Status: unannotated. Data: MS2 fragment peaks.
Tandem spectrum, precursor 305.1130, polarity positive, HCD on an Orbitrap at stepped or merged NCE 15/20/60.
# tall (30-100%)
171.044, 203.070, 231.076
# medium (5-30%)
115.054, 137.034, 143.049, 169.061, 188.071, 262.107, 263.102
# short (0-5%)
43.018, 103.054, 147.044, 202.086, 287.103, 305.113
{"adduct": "[M+H]+", "formula": "C15H16N2O5", "smiles": "COC(=O)C1C2c3ccccc3OC1(C)NC(=O)N2C(C)=O"}
